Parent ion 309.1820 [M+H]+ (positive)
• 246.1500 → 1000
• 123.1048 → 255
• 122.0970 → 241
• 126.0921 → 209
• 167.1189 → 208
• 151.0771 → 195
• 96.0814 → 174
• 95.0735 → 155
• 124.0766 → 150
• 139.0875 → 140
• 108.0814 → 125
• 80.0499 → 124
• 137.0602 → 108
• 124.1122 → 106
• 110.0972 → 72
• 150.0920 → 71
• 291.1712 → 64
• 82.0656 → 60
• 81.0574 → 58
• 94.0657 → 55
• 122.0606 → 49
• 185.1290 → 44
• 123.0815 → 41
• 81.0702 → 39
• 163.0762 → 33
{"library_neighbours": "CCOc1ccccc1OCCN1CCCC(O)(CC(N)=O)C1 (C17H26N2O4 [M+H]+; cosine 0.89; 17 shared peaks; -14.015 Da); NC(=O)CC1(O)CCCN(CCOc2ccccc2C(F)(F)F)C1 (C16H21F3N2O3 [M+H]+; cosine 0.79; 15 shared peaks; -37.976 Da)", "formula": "C16H24N2O4", "fragments": "246.1500 C15H20NO2+, 167.1189 C9H15N2O+, 126.0921 C7H12NO+, 123.1048 C8H13N+, 122.0970 C8H12N+", "rdbe": "6", "smiles": "C1(O)(CC(N)=O)CCCN(CCOc2cccc(OC)c2)C1", "instrument": "Bruker timsTOF Pro 2", "collision_energy": "40 eV", "ccs": "174.4"}
